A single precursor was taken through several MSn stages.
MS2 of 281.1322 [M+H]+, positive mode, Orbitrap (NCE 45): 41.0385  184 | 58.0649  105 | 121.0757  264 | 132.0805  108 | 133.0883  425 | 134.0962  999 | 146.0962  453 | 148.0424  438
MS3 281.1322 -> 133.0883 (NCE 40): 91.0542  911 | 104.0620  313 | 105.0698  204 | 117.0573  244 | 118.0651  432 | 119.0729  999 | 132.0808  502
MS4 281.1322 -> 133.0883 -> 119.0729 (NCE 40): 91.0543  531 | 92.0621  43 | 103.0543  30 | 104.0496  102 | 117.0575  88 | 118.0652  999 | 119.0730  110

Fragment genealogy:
C14H21N2O2S+ -(C5H10NO2S)-> C9H11N+ -(CH2)-> C8H9N+
{"formula": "C14H20N2O2S", "smiles": "CN1CCN(S(=O)(=O)C2CC2)C(c2ccccc2)C1"}
